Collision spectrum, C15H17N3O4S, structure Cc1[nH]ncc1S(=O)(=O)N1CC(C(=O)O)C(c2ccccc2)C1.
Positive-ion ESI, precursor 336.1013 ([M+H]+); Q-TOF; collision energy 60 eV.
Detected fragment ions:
127.0550 100
115.0550 92
117.0704 77
129.0698 75
145.0072 62
128.0622 53
145.0656 48
81.0455 40
91.0549 33
144.0814 25
82.0530 24
146.0966 18
130.0650 14
103.0545 12
118.0649 12
117.0591 10
Collision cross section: 179.9
